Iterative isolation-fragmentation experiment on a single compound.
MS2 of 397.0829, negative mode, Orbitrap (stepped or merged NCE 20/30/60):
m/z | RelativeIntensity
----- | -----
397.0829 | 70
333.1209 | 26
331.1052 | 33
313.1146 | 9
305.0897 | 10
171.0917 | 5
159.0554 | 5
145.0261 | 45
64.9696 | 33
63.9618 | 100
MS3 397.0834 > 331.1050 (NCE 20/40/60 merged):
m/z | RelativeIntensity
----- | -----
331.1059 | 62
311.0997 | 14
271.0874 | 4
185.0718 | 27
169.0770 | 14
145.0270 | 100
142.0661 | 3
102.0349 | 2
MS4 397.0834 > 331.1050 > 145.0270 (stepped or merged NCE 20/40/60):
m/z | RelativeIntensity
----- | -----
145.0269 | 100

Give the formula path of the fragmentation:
C18H16F3N2O3S- -(H2O2S)-> C18H14F3N2O- -(C11H10N2O)-> C7H4F3-
ADDUCT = [M-H]-
FORMULA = C18H17F3N2O3S
SMILES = O=C(Nc1ccc(N2CCCCS2(=O)=O)cc1)c1ccccc1C(F)(F)F
